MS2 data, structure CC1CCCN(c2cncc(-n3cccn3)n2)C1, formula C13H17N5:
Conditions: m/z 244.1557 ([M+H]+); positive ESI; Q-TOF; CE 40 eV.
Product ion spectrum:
> 93.045 1000
> 98.097 434 = C6H12N+
> 120.056 388 = C6H6N3+
> 147.067 360 = C7H7N4+
> 244.156 220 = C13H18N5+
> 176.119 137 = C10H14N3+
> 122.097 112
> 149.108 110
> 81.045 99 = C4H5N2+
> 134.073 90 = C7H8N3+
> 108.057 89 = C5H6N3+
> 122.072 76 = C6H8N3+
> 174.078 74 = C8H8N5+
> 66.034 73
> 95.061 71
> 107.061 67
CCS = 158.5
